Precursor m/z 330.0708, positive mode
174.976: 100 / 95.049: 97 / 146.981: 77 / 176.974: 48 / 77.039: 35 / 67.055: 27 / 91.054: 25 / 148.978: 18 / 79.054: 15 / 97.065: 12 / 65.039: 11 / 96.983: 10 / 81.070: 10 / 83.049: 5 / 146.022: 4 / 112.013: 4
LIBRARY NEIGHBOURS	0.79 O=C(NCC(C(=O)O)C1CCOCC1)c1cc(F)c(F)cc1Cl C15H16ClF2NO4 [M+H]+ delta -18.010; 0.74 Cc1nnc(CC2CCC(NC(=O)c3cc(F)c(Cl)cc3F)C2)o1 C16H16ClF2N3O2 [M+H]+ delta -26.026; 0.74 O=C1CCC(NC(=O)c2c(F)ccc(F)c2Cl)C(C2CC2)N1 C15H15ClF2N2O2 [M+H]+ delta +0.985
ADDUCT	[M+H-H2O]+
FORMULA	C15H16ClF2NO4
SMILES	O=C(NCC(C(=O)O)C1CCOCC1)c1ccc(F)c(Cl)c1F
INSTRUMENT	Bruker timsTOF Pro 2
COLLISION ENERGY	60 eV
CCS	170.6
